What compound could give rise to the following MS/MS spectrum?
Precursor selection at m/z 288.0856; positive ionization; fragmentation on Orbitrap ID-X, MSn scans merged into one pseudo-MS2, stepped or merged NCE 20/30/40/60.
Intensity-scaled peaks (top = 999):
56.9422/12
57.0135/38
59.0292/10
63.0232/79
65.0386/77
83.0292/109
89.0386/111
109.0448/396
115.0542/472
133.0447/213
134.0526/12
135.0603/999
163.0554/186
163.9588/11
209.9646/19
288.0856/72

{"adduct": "[M+H-H2O]+", "formula": "C16H16FNO2S", "smiles": "O=C(NCC(O)c1cccs1)C1(c2ccc(F)cc2)CC1"}
